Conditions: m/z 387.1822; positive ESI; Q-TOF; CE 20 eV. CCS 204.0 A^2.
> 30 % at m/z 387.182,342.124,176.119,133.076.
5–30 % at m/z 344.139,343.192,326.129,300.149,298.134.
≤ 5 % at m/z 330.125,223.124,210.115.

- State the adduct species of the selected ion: [M+H]+
- What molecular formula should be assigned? C23H22N4O2
- Annotated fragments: 343.192 C22H23N4+; 342.124 C21H16N3O2+; 298.134 C20H16N3+
- From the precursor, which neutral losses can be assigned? CO2 (carbon dioxide) to 343.192; C2H7N (dimethylamine or ethylamine) to 342.124
- What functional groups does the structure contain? carboxylic acid, tertiary amine, nitrile, benzene ring, pyridine
- Putative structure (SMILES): CCN1CC(=Cc2cc(C#N)n(C)c2C)c2nc3ccccc3c(C(=O)O)c2C1
